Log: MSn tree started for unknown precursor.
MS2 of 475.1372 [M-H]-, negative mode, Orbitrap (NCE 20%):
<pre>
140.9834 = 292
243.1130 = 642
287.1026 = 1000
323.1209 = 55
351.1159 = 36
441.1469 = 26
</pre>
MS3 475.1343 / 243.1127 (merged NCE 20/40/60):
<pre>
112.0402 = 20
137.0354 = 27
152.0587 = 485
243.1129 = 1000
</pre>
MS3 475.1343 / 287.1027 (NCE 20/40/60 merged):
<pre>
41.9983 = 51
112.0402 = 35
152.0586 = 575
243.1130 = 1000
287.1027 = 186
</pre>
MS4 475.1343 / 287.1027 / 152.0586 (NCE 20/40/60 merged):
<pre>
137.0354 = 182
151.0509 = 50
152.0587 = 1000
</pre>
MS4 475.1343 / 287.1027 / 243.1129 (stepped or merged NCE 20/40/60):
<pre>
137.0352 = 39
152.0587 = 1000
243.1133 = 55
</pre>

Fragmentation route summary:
C23H27N2O5S2-, minus C9H12O3S2 gives C14H15N2O2-
C23H27N2O5S2-, minus C8H12OS2 gives C15H15N2O4-, minus CO2 gives C14H15N2O2-
Formula:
C23H28N2O5S2
In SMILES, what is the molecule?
CCOC(=O)C(CCc1ccccc1)NC1CSC(c2cccs2)CN(CC(=O)O)C1=O
What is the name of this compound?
Temocapril
